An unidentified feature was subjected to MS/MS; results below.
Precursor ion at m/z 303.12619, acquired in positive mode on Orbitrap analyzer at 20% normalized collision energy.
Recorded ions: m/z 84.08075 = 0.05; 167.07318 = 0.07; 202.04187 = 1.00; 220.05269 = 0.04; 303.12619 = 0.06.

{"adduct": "[M+H]+", "precursor_ion": "C17H20ClN2O+", "fragments": "202.04187 C12H9ClN+; 167.07318 C12H9N+; 84.08075 C5H10N+", "diagnostic_ions": "84.08075 = tetrahydropyridinium (piperidine type)", "formula": "C17H19ClN2O", "rdbe": "9", "smiles": "Clc1ccc(C(OC2CCNCC2)c2ccccn2)cc1"}
